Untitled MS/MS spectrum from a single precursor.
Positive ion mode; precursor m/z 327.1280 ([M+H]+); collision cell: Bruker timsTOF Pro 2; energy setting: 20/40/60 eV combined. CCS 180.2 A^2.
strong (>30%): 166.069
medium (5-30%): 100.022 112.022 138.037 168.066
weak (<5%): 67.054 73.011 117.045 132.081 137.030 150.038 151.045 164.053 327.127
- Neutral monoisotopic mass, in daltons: 326.1201
- Give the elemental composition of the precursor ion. C17H19N4OS+
- Write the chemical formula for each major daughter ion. 166.069 C9H12NS+; 112.022 C5H6NS+; 100.022 C4H6NS+
- m/z 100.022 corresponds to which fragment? C4H6NS+
- If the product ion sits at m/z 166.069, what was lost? C8H7N3O
- Which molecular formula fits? C17H18N4OS
- how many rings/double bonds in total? 11
- Identify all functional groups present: amide; nitrile; pyridine; thiazole
- Suggested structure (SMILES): Cc1csc(C2(NC(=O)c3ccc(C#N)c(C)n3)CCCC2)n1
